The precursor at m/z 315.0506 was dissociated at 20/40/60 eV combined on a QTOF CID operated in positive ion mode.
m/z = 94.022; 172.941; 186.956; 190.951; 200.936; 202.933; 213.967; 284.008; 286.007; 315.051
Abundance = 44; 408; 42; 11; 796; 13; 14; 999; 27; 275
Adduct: [M+H]+
Neutral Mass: 314.0430
Formula: C13H16BrFN2O
Precursor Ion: C13H17BrFN2O+
Fragments: 284.008 C12H12BrFNO+, 200.936 C7H3BrFO+, 172.941 C6H3BrF+, 94.022 C6H3F+
Smiles: CNCC1CCCN1C(=O)c1cc(F)cc(Br)c1
